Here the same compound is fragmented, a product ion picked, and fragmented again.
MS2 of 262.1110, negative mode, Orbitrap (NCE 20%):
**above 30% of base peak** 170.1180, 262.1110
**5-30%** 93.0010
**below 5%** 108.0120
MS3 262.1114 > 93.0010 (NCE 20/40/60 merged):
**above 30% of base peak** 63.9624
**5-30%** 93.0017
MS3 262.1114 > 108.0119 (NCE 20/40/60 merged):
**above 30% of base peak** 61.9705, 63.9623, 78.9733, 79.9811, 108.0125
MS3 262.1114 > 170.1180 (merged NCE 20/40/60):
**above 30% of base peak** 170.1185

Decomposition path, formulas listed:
C11H20NO4S- -(C9H15NO2)-> C2H5O2S-
C11H20NO4S- -(C9H14O2)-> C2H6NO2S-
C11H20NO4S- -(C2H4O2S)-> C9H16NO2-
Q: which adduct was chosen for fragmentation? [M-H]-. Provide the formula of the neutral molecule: C11H21NO4S. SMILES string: CCS(=O)(=O)NC(CC1CCCCC1)C(=O)O.
